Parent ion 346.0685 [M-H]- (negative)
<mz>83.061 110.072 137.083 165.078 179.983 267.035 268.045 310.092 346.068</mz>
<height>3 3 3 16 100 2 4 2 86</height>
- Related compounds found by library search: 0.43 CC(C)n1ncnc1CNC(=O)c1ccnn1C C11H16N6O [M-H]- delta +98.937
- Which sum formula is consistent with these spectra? C13H13ClF3N5O
- Output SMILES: CC(C)n1ncnc1CNC(=O)c1ncc(C(F)(F)F)cc1Cl
- Instrument: Bruker timsTOF Pro 2
- Which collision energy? stepped 20/40/60 eV
- CCS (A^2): 173.5
